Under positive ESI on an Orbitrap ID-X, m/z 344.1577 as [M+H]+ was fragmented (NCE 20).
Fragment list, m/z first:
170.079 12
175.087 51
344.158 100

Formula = C16H20F3N3O2
Fragments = 175.087 C10H11N2O+, 170.079 C6H11F3NO+
Smiles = c1nc(NC(=O)N2CCC(O)(C(F)(F)F)CC2)ccc1C1CCC1
